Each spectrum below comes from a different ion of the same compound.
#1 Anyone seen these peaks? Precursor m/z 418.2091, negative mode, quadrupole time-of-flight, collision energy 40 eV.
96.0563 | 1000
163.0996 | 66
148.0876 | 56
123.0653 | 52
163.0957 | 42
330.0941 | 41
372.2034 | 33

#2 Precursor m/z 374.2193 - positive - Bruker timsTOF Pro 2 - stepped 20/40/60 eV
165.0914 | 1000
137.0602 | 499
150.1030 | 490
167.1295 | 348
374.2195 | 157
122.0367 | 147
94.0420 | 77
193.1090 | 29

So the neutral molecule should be 373.2109 from 418.2091 as [M+HCOO]-; 373.2120 from 374.2193 as [M+H]+.
Q: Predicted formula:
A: C19H27N5O3
Q: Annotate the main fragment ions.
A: from the [M+HCOO]- precursor, 372.2034 C19H26N5O3-; 163.0996 C8H11N4-; 148.0876 C8H10N3-; 96.0563 C4H6N3-
Q: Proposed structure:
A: C1CCC(NC(=O)NCc2ccc(OC)c(OCC)c2)c2nc(CC)nn21
